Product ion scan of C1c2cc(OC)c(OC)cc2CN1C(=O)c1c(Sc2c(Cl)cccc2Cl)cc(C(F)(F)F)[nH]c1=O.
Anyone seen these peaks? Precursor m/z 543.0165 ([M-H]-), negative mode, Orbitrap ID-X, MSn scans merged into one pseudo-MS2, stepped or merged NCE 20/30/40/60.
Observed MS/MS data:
65.9983 / 42
81.9755 / 32
89.9984 / 46
92.9956 / 33
105.9756 / 103
136.9676 / 63
143.9723 / 84
144.9613 / 63
146.0247 / 33
163.9786 / 33
175.9785 / 40
176.9336 / 999
193.9886 / 46
219.9679 / 420
319.0321 / 80
347.0267 / 87
348.0347 / 105
363.0582 / 249
507.0381 / 50
543.0146 / 579
